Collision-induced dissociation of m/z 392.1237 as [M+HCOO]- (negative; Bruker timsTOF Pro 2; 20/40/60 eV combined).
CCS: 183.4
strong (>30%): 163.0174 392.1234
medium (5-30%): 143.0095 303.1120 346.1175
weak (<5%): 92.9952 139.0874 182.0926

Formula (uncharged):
C15H17F4N3O2
Output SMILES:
C(F)(F)(F)c1cc(C(=O)N2CCCCC2CNC(N)=O)ccc1F
